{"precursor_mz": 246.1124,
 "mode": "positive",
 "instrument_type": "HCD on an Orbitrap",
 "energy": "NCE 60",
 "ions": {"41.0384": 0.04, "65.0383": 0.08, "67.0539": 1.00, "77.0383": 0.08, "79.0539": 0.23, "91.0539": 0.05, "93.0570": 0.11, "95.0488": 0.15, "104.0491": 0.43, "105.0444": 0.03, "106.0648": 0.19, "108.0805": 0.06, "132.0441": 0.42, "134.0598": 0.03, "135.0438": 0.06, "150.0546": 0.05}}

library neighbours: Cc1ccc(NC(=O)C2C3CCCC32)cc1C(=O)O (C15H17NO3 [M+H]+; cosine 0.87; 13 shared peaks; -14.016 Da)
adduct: [M+H]+
formula: C14H15NO3
diagnostic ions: 77.0383 = phenyl
rdbe: 8
smiles: Cc1ccc(NC(=O)C2CC=CC2)cc1C(=O)O
